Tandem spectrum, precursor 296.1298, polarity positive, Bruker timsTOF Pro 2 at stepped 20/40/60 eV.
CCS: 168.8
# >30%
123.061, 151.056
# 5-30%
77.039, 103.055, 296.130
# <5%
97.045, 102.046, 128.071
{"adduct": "[M+H]+", "formula": "C15H18FNO4", "precursor_ion": "C15H19FNO4+", "fragments": "151.056 C9H8FO+; 123.061 C8H8F+; 77.039 C6H5+", "groups": "carboxylic acid, amide, alcohol, benzene ring, piperidine, aryl fluoride", "smiles": "Cc1cc(C(=O)N2CCC(O)(C(=O)O)CC2)cc(C)c1F", "name": "1-(4-fluoro-3,5-dimethylbenzoyl)-4-hydroxypiperidine-4-carboxylic acid"}
